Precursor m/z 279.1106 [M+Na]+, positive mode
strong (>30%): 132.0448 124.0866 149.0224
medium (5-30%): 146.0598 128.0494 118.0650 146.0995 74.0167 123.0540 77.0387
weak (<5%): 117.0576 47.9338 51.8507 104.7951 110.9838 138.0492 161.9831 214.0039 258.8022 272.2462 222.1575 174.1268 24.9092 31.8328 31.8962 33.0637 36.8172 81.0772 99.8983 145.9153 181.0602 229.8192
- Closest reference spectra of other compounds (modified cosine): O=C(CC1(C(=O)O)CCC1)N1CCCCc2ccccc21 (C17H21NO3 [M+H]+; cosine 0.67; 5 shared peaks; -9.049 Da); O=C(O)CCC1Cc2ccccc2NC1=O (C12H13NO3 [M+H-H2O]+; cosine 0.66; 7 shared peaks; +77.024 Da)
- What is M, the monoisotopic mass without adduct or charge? 256.1212
- Formulas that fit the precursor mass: C15H16N2O2 (+0.8 ppm), C12H17FN2O3 (-3.7 ppm), C10H16F4N2O (+5.9 ppm), C14H21ClO2 (-6.4 ppm), C8H13FN8O (+6.8 ppm); 18 CHNOPSFCl formulas within 10 ppm
- Which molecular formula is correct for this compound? C15H16N2O2
- Loss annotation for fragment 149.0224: C6H12NO2
- Which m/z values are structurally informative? 77.0387 = phenyl
- Compound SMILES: Cc1cc(C(=O)N2c3ccccc3CCC2C)no1
- Identify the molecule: 2-methyl-1-(5-methyl-1,2-oxazole-3-carbonyl)-1,2,3,4-tetrahydroquinoline
- Instrument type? Bruker timsTOF Pro 2
- CE: 40 eV
- CCS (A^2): 242.2
